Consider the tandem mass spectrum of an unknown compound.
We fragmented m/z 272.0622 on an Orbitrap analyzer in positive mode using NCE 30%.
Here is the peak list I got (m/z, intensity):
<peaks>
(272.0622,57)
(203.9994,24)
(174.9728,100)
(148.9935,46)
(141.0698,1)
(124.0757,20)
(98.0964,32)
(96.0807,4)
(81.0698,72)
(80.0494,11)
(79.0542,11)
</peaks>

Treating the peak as [M+H]+ leaves a neutral of 272.0622 - 1.0073 = 271.0549 Da.
17 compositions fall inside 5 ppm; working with C11H14ClN3OS (+1.2 ppm; RDBE 6).
The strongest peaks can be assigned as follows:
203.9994 C6H7ClN3OS+, loss of C5H8
174.9728 C5H4ClN2OS+, loss of C6H11N
148.9935 C4H6ClN2S+, loss of C7H9NO
124.0757 C7H10NO+, loss of C4H5ClN2S
98.0964 C6H12N+, loss of C5H3ClN2OS
81.0698 C6H9+, loss of C5H6ClN3OS
80.0494 C5H6N+, loss of C6H9ClN2OS
Cleaved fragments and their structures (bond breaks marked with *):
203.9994 *CN(*)C(=O)Nc1snc(C)c1Cl
174.9728 *C(=O)Nc1snc(C)c1Cl
148.9935 *Nc1snc(C)c1Cl
124.0757 *C(=O)N1CC2CCCC21
Verdict: Cc1nsc(NC(=O)N2CC3CCCC32)c1Cl (formula C11H14ClN3OS).
